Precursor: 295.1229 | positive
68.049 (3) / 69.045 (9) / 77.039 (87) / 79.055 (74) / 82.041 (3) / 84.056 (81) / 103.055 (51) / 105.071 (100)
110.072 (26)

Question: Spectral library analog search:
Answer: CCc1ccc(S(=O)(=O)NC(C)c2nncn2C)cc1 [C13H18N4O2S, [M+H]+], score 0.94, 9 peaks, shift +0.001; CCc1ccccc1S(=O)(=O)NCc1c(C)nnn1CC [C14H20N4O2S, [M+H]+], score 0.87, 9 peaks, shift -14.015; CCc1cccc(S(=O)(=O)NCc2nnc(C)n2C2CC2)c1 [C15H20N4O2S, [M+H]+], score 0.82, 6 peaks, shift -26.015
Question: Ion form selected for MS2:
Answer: [M+H]+
Question: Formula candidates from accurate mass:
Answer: C13H18N4O2S (+2.0 ppm), C12H20ClFN2O3 (+3.3 ppm), C14H19N2O3P (+7.8 ppm); 31 CHNOPSFCl formulas within 10 ppm
Question: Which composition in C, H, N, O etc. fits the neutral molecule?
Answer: C13H18N4O2S
Question: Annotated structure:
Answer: Cc1ccc(C)c(S(=O)(=O)NC(C)c2nncn2C)c1
Question: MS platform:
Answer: Bruker timsTOF Pro 2
Question: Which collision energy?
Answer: 60 eV
Question: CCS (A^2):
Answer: 166.7
